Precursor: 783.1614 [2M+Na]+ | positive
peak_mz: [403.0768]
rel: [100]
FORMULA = C17H20N2O4S2
INSTRUMENT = Bruker timsTOF Pro 2
COLLISION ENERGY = 20 eV
CCS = 275.4
